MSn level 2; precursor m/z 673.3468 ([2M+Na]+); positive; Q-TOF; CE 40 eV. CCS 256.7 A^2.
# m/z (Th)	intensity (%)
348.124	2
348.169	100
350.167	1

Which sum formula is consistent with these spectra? C19H23N3O2. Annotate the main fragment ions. 348.169 C19H23N3NaO2+.
